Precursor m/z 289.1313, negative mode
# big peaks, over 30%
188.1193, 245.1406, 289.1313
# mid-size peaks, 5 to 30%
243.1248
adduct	[M-H]-
candidate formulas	C14H18N4O3 (+2.4 ppm), C9H19ClN8O (+5.3 ppm), C9H18F4N4O2 (+6.9 ppm); 18 CHNOPSFCl formulas within 10 ppm
formula	C14H18N4O3
precursor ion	C14H17N4O3-
fragments	245.1406 C13H17N4O-; 243.1248 C13H15N4O-; 188.1193 C11H14N3-
smiles	Cn1nc(C(C)(C)C)c2cc(C(=O)NCC(=O)O)cnc21
instrument	Bruker timsTOF Pro 2
collision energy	20/40/60 eV combined
ccs	181.2
